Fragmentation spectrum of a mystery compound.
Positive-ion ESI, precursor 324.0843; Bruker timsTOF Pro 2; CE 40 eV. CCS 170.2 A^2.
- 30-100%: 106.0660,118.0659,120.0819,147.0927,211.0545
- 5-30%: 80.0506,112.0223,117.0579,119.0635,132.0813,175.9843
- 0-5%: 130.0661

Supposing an [M+H]+ ion, M works out to 324.0843 - 1.0073 = 323.0770 Da.
Formula: C14H17N3O2S2, +2.5 ppm, RDBE 8 (one of 72 candidates at 10 ppm).
Fragment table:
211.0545 C9H11N2O2S+, loss of C5H7NS
175.9843 C5H6NO2S2+, loss of C9H12N2
147.0927 C9H11N2+, loss of C5H7NO2S2
120.0819 C8H10N+, loss of C6H8N2O2S2
118.0659 C8H8N+, loss of C6H10N2O2S2
112.0223 C5H6NS+, loss of C9H12N2O2S
106.0660 C7H8N+, loss of C7H10N2O2S2
Our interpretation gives 2-{1-[(2,4-dimethyl-1,3-thiazol-5-yl)sulfonyl]pyrrolidin-3-yl}pyridine (C14H17N3O2S2): Cc1nc(C)c(S(=O)(=O)N2CCC(c3ccccn3)C2)s1
